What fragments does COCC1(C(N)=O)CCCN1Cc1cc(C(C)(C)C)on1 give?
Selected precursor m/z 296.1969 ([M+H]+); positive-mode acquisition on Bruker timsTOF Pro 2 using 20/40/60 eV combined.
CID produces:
95.0733:4[C6H9N+] 96.0813:5[C6H10N+] 98.0606:26[C5H8NO+] 113.0841:10[C6H11NO+] 114.0919:11[C6H12NO+] 126.0919:7[C7H12NO+] 171.1134:3[C8H15N2O2+] 192.1342:3 219.1502:4[C13H19N2O+] 251.1762:100[C14H23N2O2+] 264.1711:5[C14H22N3O2+] 296.1974:16[C15H26N3O3+]
